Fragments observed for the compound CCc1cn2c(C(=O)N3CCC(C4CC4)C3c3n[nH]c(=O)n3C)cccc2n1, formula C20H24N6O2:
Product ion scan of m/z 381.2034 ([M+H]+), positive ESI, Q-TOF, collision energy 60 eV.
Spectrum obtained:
146.084 ... 100, 145.076 ... 91, 173.071 ... 32, 131.061 ... 30, 132.068 ... 30, 202.098 ... 29, 118.065 ... 15, 160.099 ... 11, 78.035 ... 7, 190.098 ... 6
Collision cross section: 189.4
